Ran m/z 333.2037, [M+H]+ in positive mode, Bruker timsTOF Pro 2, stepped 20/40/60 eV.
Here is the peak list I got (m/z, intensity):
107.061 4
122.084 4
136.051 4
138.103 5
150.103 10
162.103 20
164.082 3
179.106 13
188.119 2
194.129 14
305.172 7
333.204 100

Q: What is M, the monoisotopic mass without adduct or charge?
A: 332.1961
Q: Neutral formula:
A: C16H24N6O2
Q: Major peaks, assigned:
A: 305.172 C14H21N6O2+; 194.129 C10H16N3O+; 162.103 C9H12N3+; 150.103 C8H12N3+; 138.103 C7H12N3+
Q: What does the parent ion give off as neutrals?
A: C2H4 (ethylene) to 305.172
Q: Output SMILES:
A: CCc1cc(N2CC(OC)CC2c2n[nH]c(=O)n2CC)nc(C)n1
